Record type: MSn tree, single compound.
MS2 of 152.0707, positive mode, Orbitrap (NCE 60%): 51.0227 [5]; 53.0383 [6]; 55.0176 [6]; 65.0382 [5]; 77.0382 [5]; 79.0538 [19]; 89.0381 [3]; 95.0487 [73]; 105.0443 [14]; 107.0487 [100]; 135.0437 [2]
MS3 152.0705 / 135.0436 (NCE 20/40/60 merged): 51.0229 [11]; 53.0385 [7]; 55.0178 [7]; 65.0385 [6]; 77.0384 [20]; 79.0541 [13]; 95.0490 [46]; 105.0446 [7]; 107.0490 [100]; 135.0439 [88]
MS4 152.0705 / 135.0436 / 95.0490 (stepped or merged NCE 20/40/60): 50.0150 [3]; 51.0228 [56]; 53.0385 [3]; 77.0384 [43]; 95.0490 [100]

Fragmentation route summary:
C8H10NO2+, minus H3N gives C8H7O2+, minus C2O gives C6H7O+
adduct	[M+H]+
formula	C8H9NO2
smiles	NCc1ccc(C(=O)O)cc1
name	4-(Aminomethyl)benzoic acid
